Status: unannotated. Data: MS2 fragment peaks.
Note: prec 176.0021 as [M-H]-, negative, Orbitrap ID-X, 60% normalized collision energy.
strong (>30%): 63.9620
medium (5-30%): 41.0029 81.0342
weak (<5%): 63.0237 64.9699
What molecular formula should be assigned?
C5H7NO4S
Q: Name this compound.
Cimlanod
Resolved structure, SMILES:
c1(C)ccc(S(=O)(=O)NO)o1
